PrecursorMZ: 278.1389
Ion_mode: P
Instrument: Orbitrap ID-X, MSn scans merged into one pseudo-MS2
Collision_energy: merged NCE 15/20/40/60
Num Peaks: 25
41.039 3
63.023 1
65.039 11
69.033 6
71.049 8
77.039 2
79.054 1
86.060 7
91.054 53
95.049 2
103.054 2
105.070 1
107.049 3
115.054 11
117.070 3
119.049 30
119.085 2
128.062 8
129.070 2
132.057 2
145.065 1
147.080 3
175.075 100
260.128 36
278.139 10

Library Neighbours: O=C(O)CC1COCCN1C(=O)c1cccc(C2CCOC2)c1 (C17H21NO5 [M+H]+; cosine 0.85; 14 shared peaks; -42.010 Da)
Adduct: [M+H]+
Candidate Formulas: C15H19NO4 (+0.8 ppm), C8H16F5N5 (-3.5 ppm), C16H15N5 (-4.0 ppm); 8 CHNOPSFCl formulas within 5 ppm
Formula: C15H19NO4
Precursor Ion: C15H20NO4+
Fragments: 260.128 C15H18NO3+; 175.075 C11H11O2+; 128.062 C10H8+; 119.049 C8H7O+; 115.054 C9H7+; 91.054 C7H7+; 86.060 C4H8NO+; 71.049 C4H7O+
Diagnostic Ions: 91.054 = benzyl/tropylium
Groups: carboxylic acid, amide, benzene ring
Smiles: CC(CNC(=O)c1cccc(C2CCOC2)c1)C(=O)O
